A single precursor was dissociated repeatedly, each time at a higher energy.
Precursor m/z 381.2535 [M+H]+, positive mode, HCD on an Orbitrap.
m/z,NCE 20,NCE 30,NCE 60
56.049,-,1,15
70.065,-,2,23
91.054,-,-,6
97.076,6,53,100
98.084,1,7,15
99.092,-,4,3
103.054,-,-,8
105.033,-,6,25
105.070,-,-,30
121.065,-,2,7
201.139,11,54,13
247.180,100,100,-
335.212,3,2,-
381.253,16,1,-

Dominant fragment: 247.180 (C15H23N2O+) at low energy, 97.076 (C5H9N2+) at high energy.
FRAGMENTS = 247.180 C15H23N2O+, 201.139 C13H17N2+, 105.070 C8H9+, 105.033 C7H5O+, 98.084 C5H10N2+, 97.076 C5H9N2+, 70.065 C4H8N+, 56.049 C3H6N+
FORMULA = C24H32N2O2
NAME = Eprazinone
SMILES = CCOC(CN1CCN(CC(C)C(=O)c2ccccc2)CC1)c1ccccc1
